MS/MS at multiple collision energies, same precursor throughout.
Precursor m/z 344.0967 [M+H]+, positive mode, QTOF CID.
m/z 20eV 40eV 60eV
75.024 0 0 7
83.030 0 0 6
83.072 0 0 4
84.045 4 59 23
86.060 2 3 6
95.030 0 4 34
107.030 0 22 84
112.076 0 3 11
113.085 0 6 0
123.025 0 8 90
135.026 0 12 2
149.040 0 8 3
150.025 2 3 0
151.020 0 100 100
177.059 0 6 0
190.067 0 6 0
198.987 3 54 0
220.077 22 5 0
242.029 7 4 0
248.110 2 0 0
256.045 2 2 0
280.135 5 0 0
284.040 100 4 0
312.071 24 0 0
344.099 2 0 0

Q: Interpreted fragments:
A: 312.071 C14H15FNO4S+, 284.040 C12H11FNO4S+, 198.987 C8H4FO3S+, 112.076 C6H10NO+, 107.030 C7H4F+, 84.045 C4H6NO+
Q: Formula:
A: C15H18FNO5S
Q: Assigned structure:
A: COCCC1COCCN1S(=O)(=O)c1cc2cc(F)ccc2o1
